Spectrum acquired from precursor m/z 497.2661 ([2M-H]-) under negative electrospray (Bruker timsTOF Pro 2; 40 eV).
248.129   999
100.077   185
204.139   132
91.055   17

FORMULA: C14H19NO3
NAME: 3-[2-(2-methylbutanamido)ethyl]benzoic acid
SMILES: C(=O)(NCCc1cccc(C(=O)O)c1)C(C)CC
